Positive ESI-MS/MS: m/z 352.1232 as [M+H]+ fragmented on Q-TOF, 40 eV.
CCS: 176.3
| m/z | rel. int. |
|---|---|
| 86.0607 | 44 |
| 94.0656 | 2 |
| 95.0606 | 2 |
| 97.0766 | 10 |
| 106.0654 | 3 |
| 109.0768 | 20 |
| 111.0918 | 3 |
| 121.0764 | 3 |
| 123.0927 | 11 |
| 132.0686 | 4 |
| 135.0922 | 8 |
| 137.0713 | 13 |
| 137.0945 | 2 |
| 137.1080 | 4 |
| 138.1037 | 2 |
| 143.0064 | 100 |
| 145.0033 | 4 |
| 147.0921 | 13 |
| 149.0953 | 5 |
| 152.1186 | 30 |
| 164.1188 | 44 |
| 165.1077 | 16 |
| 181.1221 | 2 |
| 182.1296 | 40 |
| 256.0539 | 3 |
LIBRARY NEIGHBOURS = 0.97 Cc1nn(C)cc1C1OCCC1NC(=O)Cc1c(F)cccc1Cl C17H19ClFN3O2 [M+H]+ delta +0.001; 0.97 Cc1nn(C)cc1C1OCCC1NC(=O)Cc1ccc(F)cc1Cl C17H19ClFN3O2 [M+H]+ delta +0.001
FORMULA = C17H19ClFN3O2
FRAGMENTS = 164.1188 C9H14N3+; 152.1186 C8H14N3+; 147.0921 C9H11N2+; 143.0064 C7H5ClF+; 137.0713 C7H9N2O+; 135.0922 C8H11N2+; 97.0766 C5H9N2+; 86.0607 C4H8NO+
SMILES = Cc1nn(C)cc1C1OCCC1NC(=O)Cc1cccc(Cl)c1F
